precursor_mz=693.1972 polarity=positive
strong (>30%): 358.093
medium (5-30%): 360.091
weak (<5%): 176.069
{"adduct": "[2M+Na]+", "formula": "C16H18ClN3O3", "smiles": "c1cc(Cl)cc(OC)c1-c1noc(C2CCCCN(C)C2=O)n1", "instrument": "Bruker timsTOF Pro 2", "collision_energy": "40 eV", "ccs": "243.9"}
